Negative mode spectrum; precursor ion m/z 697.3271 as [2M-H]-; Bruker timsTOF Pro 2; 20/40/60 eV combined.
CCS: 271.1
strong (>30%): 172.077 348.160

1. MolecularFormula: C22H23NO3
2. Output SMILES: c12ccccc1C1C(C2)C1C(=O)NCC(CC)(C(=O)O)c1ccccc1
3. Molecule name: 2-[({1H,1aH,6H,6aH-cyclopropa[a]inden-1-yl}formamido)methyl]-2-phenylbutanoic acid
